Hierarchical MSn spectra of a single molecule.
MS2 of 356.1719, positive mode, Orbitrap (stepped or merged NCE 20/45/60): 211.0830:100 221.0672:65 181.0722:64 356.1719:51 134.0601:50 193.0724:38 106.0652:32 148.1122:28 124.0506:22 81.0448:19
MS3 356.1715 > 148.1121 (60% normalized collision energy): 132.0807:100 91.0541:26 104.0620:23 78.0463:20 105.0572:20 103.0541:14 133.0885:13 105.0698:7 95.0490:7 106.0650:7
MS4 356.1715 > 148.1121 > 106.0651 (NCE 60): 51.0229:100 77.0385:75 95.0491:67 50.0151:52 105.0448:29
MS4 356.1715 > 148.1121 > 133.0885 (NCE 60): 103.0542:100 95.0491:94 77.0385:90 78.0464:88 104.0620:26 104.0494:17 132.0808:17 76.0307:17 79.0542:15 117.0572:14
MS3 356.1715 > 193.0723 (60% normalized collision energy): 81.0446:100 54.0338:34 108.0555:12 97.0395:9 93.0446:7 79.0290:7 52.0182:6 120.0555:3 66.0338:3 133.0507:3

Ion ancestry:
C18H22N5O3+ -(C8H8N4O3)-> C10H14N+ -(C3H6)-> C7H8N+
C18H22N5O3+ -(C8H8N4O3)-> C10H14N+ -(CH3)-> C9H11N+
C18H22N5O3+ -(C10H13NO)-> C8H9N4O2+
{"adduct": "[M+H]+", "formula": "C18H21N5O3", "class": "Purines and purine derivatives", "smiles": "CC(C)c1ccc(NC(=O)Cn2cnc3c2c(=O)n(C)c(=O)n3C)cc1"}
